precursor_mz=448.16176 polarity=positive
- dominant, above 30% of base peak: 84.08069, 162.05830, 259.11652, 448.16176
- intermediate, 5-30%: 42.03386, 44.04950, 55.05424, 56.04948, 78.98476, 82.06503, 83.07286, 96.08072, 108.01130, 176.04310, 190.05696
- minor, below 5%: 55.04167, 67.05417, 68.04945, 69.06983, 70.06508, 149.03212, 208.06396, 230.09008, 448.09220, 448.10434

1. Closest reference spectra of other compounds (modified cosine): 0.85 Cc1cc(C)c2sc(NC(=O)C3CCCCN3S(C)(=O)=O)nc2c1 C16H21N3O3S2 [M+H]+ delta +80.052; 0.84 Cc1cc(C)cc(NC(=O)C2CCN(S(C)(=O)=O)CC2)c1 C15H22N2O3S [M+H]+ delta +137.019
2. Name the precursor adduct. [M+H]+
3. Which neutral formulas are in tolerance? C12H25F3N9O2PS (+0.7 ppm), C20H30FNO5S2 (-1.0 ppm), C18H24F3N5O3S (-1.6 ppm), C20H22FN5O6 (-2.1 ppm), C21H32ClFNO2PS (-4.3 ppm); 106 CHNOPSFCl formulas within 5 ppm
4. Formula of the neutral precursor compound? C18H24F3N5O3S
5. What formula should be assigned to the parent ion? C18H25F3N5O3S+
6. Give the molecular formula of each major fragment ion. 259.11652 C11H14F3N4+; 176.04310 C6H5F3N3+; 162.05830 C6H12NO2S+; 108.01130 C2H6NO2S+; 84.08069 C5H10N+; 82.06503 C5H8N+; 56.04948 C3H6N+; 44.04950 C2H6N+
7. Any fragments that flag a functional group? 84.08069 = tetrahydropyridinium (piperidine type)
8. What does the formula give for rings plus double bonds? 8
9. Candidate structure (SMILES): CS(=O)(=O)N1CCC(C(=O)N2CC3CN(c4nccc(C(F)(F)F)n4)CC3C2)CC1
10. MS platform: Orbitrap ID-X, MSn scans merged into one pseudo-MS2
11. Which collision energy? stepped or merged NCE 20/40/45/60
